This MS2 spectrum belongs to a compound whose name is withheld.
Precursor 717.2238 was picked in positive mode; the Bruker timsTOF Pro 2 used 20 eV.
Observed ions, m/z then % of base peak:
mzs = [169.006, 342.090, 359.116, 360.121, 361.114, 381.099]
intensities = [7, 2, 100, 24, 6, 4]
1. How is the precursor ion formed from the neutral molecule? [2M+H]+
2. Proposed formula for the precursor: C38H39Cl2N4O6+
3. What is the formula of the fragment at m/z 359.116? C19H20ClN2O3+
4. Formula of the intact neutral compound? C19H19ClN2O3
5. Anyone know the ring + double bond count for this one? 11
6. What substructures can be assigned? amide; methoxy; benzene ring; aryl chloride
7. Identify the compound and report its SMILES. Clc1ccc(C(=O)N(Cc2cccc(C(N)=O)c2)C2CC2)c(OC)c1
8. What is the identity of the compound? N-[(3-carbamoylphenyl)methyl]-4-chloro-N-cyclopropyl-2-methoxybenzamide
